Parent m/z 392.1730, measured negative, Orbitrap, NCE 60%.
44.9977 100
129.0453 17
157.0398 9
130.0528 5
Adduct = [M+HCOO]-
Neutral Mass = 347.1746
Formula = C20H21N5O
Smiles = CCC1c2ccccc2CCN1C(=O)Cc1ccc(-n2cnnn2)cc1
